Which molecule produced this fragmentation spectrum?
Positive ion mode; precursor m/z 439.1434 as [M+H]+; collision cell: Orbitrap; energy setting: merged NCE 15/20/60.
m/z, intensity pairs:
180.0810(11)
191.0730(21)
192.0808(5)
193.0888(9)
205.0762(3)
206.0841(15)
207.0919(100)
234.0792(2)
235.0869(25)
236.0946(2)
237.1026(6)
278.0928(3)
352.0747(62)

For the [M+H]+ case the neutral comes to 439.1434 - 1.0073 = 438.1361 Da.
formula_candidates=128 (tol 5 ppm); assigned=C22H22N4O4S; error=-0.1 ppm; rdbe=14
Major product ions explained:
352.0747 C18H14N3O3S+, loss of morpholine (C4H9NO)
237.1026 C15H13N2O+, loss of C7H10N2O3S
235.0869 C15H11N2O+, loss of C7H12N2O3S
207.0919 C14H11N2+, loss of C8H12N2O4S
205.0762 C14H9N2+, loss of C8H14N2O4S
Structure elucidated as O=C1Nc2ccc(CN3C(=O)CSC3=O)cc2C1=Cc1cc(CN2CCOCC2)c[nH]1; its formula is C22H22N4O4S.
A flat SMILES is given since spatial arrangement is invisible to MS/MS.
